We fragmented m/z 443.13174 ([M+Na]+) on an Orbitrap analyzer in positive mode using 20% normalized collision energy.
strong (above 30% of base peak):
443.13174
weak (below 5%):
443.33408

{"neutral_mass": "420.1420", "candidate_formulas": "C21H24O9 (+1.2 ppm), C13H22F2N10S2 (-3.1 ppm), C14H28Cl2F2N6S (-3.8 ppm); 105 CHNOPSFCl formulas within 5 ppm", "formula": "C21H24O9", "rdbe": "10"}
